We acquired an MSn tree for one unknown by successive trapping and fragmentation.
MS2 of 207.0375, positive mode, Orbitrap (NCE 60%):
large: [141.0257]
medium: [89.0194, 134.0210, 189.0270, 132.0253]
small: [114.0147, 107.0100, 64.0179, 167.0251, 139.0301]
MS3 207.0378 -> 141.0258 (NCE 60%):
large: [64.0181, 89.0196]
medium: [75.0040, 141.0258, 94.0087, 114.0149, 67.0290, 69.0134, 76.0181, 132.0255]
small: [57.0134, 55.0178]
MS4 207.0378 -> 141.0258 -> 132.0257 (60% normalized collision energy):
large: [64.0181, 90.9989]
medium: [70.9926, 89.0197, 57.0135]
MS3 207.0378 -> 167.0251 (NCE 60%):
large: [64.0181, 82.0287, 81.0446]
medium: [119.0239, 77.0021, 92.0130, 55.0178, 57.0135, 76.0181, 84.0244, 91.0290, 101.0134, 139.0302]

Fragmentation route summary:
C7H6F3N2O2+ -(CH3FO2)-> C6H3F2N2+
C7H6F3N2O2+ -(F2H2)-> C7H4FN2O2+
1. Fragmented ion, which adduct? [M+H]+
2. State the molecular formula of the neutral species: C7H5F3N2O2
3. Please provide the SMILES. Nc1nccc(C(F)(F)F)c1C(=O)O
4. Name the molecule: 2-AMINO-4-(TRIFLUOROMETHYL)NICOTINIC ACID
